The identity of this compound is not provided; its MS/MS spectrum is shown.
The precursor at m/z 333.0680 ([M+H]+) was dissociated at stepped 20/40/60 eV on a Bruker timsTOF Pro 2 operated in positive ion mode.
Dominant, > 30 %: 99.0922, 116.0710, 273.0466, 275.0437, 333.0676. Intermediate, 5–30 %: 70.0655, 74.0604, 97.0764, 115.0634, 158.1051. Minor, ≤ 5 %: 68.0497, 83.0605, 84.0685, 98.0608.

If [M+H]+ is correct, the neutral compound is 333.0680 - 1.0073 = 332.0607 Da.
Searched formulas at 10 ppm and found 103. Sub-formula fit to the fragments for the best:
C9H18FN2O6PS 0.0 ppm, 89%
C8H14F2N4O6S +1.5 ppm, 89%
C13H17ClN2O4S +2.9 ppm, 89%
C12H17N2O5PS +3.4 ppm, 89%
C13H17ClN2O4S and C8H14F2N4O6S tie on the fragments. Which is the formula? C13H17ClN2O4S (+2.9 ppm, RDBE 6).
Assigned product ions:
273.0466 C11H14ClN2O2S+, loss of acetic acid (C2H4O2)
116.0710 C5H10NO2+, loss of C8H8ClNO2S
99.0922 C5H11N2+, loss of C8H7ClO4S
97.0764 C5H9N2+, loss of C8H9ClO4S
74.0604 C3H8NO+, loss of C10H10ClNO3S
Which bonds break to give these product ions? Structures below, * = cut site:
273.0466 *CN1CCN(S(=O)(=O)c2ccccc2Cl)CC1
99.0922 *CN1CCN(*)CC1
97.0764 *CN1CCN(*)CC1
It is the C13H17ClN2O4S compound drawn as O=C(O)CCN1CCN(S(=O)(=O)c2ccccc2Cl)CC1.
